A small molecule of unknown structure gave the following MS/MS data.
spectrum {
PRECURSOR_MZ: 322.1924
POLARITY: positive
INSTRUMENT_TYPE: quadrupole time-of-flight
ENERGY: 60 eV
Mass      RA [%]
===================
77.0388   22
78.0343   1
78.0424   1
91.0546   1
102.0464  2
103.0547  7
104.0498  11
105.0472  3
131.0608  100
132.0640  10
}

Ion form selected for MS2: [M+H]+. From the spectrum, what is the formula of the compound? C20H23N3O. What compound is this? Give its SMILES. c1ccc(C2(CNCc3cccc4cn[nH]c34)CCOCC2)cc1.
